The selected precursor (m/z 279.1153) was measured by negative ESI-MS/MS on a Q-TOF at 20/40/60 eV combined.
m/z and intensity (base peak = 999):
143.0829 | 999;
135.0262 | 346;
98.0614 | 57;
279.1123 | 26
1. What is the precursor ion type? [M-H]-
2. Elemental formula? C14H17FN2O3
3. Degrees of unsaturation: 7
4. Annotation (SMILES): NC(=O)C1(O)CCCN(C(=O)Cc2cccc(F)c2)C1
